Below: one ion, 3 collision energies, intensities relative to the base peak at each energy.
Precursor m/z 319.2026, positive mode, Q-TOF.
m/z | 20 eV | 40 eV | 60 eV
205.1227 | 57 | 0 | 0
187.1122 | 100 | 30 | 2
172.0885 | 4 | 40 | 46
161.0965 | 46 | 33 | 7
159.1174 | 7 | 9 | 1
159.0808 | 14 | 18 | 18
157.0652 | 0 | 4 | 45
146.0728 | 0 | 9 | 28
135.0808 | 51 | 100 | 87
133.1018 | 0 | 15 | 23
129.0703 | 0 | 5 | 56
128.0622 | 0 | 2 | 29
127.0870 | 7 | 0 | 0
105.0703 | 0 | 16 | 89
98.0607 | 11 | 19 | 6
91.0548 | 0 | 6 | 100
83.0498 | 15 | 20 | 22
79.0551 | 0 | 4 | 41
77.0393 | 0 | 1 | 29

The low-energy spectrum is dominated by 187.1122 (C13H15O+), the high-energy spectrum by 91.0548 (C7H7+).
1. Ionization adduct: [M+H]+
2. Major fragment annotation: 205.1227 C13H17O2+; 187.1122 C13H15O+; 172.0885 C12H12O+; 161.0965 C11H13O+; 159.0808 C11H11O+; 157.0652 C11H9O+; 146.0728 C10H10O+; 135.0808 C9H11O+
3. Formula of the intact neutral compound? C18H26N2O3
4. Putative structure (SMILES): Cc1ccc(CNC(=O)N(C)C2CC2)c(OCC2CCOC2)c1
